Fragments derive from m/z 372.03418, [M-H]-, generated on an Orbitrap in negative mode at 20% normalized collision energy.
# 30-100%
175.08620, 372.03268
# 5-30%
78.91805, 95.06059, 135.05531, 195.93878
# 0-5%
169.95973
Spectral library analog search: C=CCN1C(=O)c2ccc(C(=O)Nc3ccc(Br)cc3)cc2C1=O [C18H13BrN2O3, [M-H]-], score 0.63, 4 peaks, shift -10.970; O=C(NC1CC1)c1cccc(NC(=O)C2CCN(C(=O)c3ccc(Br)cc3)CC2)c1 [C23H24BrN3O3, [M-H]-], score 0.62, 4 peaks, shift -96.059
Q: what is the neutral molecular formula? C17H16BrN3O2
Structural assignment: Cc1cc(C)n(Cc2ccc(C(=O)Nc3cccc(Br)c3)o2)n1
Proper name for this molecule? N-(3-bromophenyl)-5-[(3,5-dimethyl-1H-pyrazol-1-yl)methyl]-2-furamide
